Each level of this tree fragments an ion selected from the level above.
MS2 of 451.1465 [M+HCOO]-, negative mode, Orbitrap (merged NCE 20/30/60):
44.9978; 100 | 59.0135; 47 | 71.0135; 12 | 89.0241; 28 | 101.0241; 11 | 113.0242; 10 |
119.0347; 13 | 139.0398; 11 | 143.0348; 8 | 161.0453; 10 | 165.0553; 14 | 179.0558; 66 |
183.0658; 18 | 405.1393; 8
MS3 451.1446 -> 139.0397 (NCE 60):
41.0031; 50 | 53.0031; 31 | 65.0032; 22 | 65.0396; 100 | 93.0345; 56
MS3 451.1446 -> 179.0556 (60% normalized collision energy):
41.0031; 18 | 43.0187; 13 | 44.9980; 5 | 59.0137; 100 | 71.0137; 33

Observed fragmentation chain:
C18H27O13- -(C11H20O10)-> C7H7O3-
C18H27O13- -(C12H16O7)-> C6H11O6-
Predicted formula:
C17H26O11
Natural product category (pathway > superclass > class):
Terpenoids > Monoterpenoids > Iridoids monoterpenoids
Propose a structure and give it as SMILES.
CC(=O)OC1(C)CC(O)C2(O)C=COC(OC3OC(CO)C(O)C(O)C3O)C12
What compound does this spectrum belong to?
8-O-Acetylharpagide
Occurs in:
Ajuga decumbens, Ajuga reptans, Scrophularia scorodonia, Ajuga taiwanensis and others
